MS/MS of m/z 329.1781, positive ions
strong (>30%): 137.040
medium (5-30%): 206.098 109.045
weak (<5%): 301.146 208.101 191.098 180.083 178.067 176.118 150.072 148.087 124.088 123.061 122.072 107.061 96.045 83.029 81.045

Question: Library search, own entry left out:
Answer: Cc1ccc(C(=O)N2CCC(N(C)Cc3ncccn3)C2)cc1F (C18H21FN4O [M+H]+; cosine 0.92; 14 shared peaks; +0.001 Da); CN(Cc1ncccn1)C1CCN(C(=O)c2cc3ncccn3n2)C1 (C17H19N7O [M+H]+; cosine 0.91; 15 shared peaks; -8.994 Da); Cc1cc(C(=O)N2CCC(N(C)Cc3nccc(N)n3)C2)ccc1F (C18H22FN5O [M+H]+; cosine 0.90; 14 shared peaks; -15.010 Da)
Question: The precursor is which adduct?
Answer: [M+H]+
Question: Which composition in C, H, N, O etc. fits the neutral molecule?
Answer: C18H21FN4O
Question: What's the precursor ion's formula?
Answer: C18H22FN4O+
Question: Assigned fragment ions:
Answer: 206.098 C12H13FNO+, 137.040 C8H6FO+, 109.045 C7H6F+
Question: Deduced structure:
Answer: Cc1ccc(C(=O)N2CCC(N(C)Cc3ncccn3)C2)c(F)c1
Question: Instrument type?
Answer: Bruker timsTOF Pro 2
Question: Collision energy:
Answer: 40 eV
Question: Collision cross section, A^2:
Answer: 174.8
